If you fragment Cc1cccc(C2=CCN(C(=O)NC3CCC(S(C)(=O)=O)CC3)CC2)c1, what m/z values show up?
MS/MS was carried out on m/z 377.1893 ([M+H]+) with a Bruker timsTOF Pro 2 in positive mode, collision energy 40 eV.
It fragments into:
81.0702 ... 9 C6H9+
128.0629 ... 13 C10H8+
129.0704 ... 14 C10H9+
131.0863 ... 15 C10H11+
141.0706 ... 9 C11H9+
142.0783 ... 66 C11H10+
143.0862 ... 69 C11H11+
157.1018 ... 100 C12H13+
171.0811 ... 60 C12H11O+
172.1129 ... 11 C12H14N+
200.1076 ... 40 C13H14NO+
CCS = 200.3
